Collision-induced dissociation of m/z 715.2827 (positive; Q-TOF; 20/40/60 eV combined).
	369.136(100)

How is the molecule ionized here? [2M+Na]+
Candidate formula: C17H22N4O2S
